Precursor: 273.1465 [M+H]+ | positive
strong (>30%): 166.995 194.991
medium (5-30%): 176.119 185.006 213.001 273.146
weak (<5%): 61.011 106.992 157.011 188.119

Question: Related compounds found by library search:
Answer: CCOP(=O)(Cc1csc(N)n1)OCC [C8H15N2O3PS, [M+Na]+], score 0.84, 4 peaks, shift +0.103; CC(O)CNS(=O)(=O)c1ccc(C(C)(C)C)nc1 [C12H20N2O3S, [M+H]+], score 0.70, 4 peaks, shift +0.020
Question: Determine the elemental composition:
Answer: C13H16N6O
Question: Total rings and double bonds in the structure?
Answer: 9
Question: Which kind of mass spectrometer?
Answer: Orbitrap ID-X
Question: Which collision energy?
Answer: NCE 30%
